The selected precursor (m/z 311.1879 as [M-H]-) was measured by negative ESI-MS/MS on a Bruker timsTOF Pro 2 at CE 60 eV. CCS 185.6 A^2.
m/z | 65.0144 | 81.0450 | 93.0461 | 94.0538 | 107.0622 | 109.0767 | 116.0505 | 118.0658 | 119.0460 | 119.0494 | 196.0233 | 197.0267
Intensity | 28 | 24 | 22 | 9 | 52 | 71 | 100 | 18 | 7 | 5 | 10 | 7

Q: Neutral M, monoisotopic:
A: 312.1950
Q: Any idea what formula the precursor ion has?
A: C18H23N4O-
Q: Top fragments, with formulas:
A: 118.0658 C8H8N-; 116.0505 C8H6N-; 109.0767 C6H9N2-; 107.0622 C6H7N2-; 94.0538 C5H6N2-; 93.0461 C5H5N2-; 81.0450 C4H5N2-; 65.0144 C3HN2-
Q: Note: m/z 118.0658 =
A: C8H8N-
Q: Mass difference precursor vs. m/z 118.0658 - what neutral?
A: C10H15N3O
Q: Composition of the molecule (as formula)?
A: C18H24N4O
Q: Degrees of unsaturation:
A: 9
Q: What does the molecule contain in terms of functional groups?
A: amide; aniline nitrogen; benzene ring; pyrazole
Q: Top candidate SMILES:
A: CC(C)c1cc(C(=O)NCCCN2CCc3ccccc32)n[nH]1
Q: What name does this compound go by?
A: N-[3-(2,3-dihydro-1H-indol-1-yl)propyl]-5-(propan-2-yl)-1H-pyrazole-3-carboxamide
